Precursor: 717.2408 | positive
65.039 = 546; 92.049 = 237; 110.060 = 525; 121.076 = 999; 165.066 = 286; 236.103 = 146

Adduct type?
[M]+
Formula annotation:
C35H35F2N8O5S+
Write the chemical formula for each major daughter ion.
236.103 C11H14N3O3+; 165.066 C8H9N2O2+; 121.076 C7H9N2+; 110.060 C6H8NO+; 92.049 C6H6N+
What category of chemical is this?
Amino acids, peptides, and analogues
Assigned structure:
CNCC(=O)OCc1cccnc1N(C)C(=O)OC(C)[n+]1cnn(CC(O)(c2cc(F)ccc2F)C(C)c2nc(-c3ccc(C#N)cc3)cs2)c1
Compound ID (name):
Isavuconazonium
MS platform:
Orbitrap ID-X, MSn scans merged into one pseudo-MS2
Collision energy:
stepped or merged NCE 20/30/40/60
